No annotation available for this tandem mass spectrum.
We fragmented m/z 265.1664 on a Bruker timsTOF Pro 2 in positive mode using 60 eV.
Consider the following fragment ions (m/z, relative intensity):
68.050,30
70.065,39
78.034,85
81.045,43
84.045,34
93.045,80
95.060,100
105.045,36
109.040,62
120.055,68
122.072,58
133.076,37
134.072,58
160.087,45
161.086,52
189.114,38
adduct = [M+H]+
precursor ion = C13H21N4O2+
formula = C13H20N4O2
groups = alcohol, aniline nitrogen, pyrrolidine, pyrimidine
smiles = Cc1cnc(N2CCC(O)C2)nc1N1CCC(O)C1
name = (3S)-1-{2-[(3S)-3-hydroxypyrrolidin-1-yl]-5-methylpyrimidin-4-yl}pyrrolidin-3-ol
